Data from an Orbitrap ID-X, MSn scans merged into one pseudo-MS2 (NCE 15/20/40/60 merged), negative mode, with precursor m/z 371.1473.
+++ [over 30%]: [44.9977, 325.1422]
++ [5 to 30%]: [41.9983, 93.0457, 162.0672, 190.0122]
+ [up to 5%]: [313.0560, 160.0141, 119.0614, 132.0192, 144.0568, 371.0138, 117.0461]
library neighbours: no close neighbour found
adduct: [M+HCOO]-
formula: C16H18N6O2
fragments: 325.1422 C16H17N6O2-; 162.0672 C8H8N3O-; 93.0457 C5H5N2-; 41.9983 CNO-
diagnostic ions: 41.9983 = cyanate
smiles: Cc1ncncc1C(=O)N1CCN(c2ncccc2C(N)=O)CC1
